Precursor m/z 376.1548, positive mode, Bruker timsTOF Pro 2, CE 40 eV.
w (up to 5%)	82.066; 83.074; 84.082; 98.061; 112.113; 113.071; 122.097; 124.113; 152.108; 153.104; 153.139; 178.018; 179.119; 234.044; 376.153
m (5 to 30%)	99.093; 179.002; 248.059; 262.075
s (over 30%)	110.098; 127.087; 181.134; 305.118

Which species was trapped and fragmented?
[M+H]+
Any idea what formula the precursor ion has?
C18H23ClN5O2+
Predicted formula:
C18H22ClN5O2
Rings/DBs:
10
Deduced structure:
c1c(Cl)ccc2[nH]nc(C(=O)NC3CCN(C4CCN(C)C4=O)CC3)c12
Library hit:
5-chloro-N-[1-(1-methyl-2-oxopyrrolidin-3-yl)piperidin-4-yl]-1H-indazole-3-carboxamide
